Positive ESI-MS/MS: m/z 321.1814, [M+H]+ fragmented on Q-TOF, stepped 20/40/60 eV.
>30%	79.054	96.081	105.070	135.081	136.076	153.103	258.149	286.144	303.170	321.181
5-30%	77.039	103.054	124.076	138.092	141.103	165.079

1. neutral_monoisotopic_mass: 320.1736
2. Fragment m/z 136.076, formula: C8H10NO+
3. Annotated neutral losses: H2O (water) to 303.170
4. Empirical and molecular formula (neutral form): C17H24N2O4
5. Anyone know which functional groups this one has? amide; alcohol; benzene ring; piperidine
6. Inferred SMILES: CCc1ccc(OCC(=O)N2CCCC(O)(CC(N)=O)C2)cc1
